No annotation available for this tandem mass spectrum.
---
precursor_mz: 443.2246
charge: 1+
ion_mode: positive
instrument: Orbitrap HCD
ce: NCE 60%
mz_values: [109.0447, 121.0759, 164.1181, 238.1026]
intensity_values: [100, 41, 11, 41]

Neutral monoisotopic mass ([M+H]+): 443.2246 - 1.0073 = 442.2173 Da
70 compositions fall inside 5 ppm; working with C27H27FN4O (+1.0 ppm; RDBE 16).
Can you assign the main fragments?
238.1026 C16H13FN+, loss of C11H15N3O
164.1181 C9H14N3+, loss of C18H14FNO
121.0759 C7H9N2+, loss of C20H19FN2O
109.0447 C7H6F+, loss of C20H22N4O; fluorobenzyl
Substructure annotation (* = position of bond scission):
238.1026 *Cc1cn(Cc2ccccc2F)c2ccccc12
164.1181 *N1CCN(c2ccccn2)CC1
109.0447 *Cc1ccccc1F
Final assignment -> 3-{1-[(2-FLUOROPHENYL)METHYL]-1H-INDOL-3-YL}-1-[4-(PYRIDIN-2-YL)PIPERAZIN-1-YL]PROPAN-1-ONE, C27H27FN4O, O=C(CCc1cn(Cc2ccccc2F)c2ccccc12)N1CCN(c2ccccn2)CC1
